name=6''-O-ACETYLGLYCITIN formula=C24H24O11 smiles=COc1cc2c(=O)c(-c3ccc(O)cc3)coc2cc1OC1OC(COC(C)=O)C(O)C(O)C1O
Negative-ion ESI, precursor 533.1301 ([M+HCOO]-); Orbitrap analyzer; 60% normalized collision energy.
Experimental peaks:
strong (>30%): 239.035 [C14H7O4-] 267.029 [C15H7O5-] 268.037 [C15H8O5-] 282.053 [C16H10O5-]
medium (5-30%): 44.998 [CHO2-] 211.040 223.040 [C14H7O3-] 240.042 [C14H8O4-] 283.061 [C16H11O5-]
weak (<5%): 319.096
